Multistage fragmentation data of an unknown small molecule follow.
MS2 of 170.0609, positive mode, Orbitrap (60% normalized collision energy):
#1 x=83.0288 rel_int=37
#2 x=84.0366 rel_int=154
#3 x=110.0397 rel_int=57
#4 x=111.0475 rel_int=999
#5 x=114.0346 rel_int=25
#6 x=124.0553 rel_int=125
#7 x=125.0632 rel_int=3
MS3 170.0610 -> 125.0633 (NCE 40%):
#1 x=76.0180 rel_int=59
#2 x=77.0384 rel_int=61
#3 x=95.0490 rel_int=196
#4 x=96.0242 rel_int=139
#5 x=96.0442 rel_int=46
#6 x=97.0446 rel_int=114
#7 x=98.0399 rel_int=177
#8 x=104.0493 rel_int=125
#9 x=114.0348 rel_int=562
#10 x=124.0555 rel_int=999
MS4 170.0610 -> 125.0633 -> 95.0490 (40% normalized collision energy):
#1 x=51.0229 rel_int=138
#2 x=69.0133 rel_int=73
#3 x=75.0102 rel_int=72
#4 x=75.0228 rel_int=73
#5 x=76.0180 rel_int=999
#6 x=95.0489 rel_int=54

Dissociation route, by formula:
C8H9FNO2+ -(CHO2)-> C7H8FN+
Which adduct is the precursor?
[M+H]+
MolecularFormula:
C8H8FNO2
Proposed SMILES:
O=C(O)CCc1cncc(F)c1
